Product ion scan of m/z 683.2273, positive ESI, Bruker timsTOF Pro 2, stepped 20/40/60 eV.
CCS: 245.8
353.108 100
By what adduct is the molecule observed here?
[2M+Na]+
neutral_monoisotopic_mass:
330.1180
Write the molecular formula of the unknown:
C18H16F2N2O2
